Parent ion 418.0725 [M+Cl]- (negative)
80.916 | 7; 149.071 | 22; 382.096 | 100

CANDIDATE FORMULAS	C20H18ClN3O3 (-1.5 ppm), C15H15F2N5O5 (-2.7 ppm), C20H21Cl2F2N (+3.1 ppm); 69 CHNOPSFCl formulas within 5 ppm
FORMULA	C20H18ClN3O3
SMILES	COc1ccc(-c2ccc(C=NNC(=O)CNc3ccccc3)o2)cc1Cl
INSTRUMENT	Orbitrap ID-X
COLLISION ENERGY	20% (normalized)
